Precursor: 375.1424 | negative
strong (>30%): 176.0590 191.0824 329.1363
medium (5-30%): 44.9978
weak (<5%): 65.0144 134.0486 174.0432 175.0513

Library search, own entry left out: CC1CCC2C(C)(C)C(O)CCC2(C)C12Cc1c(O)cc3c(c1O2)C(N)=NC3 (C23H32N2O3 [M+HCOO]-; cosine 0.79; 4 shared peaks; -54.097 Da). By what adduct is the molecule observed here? [M+HCOO]-. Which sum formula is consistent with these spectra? C15H18N6O3. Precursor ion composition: C16H19N6O5-. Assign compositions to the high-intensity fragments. 329.1363 C15H17N6O3-; 191.0824 C10H11N2O2-; 176.0590 C9H8N2O2-. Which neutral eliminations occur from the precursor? CH2O2 (formic acid from the adduct) to 329.1363. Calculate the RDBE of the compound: 10. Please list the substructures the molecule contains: lactam, methoxy, urea, benzene ring. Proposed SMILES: COc1cc2c(cc1NC(=O)NCc1cnn(C)n1)NC(=O)CC2. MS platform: Orbitrap ID-X, MSn scans merged into one pseudo-MS2. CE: NCE 15/20/40/60 merged.
